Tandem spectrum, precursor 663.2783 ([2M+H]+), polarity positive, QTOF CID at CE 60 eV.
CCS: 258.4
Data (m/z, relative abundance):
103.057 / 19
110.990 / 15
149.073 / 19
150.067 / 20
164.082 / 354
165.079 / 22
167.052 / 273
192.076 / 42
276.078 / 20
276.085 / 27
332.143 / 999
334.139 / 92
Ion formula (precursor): C34H43N6O4S2+
Provide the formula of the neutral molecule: C17H21N3O2S
Determine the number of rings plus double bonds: 9
Assigned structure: Cn1nc2c(cc1=O)CN(C(=O)c1ccc(C(C)(C)C)s1)CC2
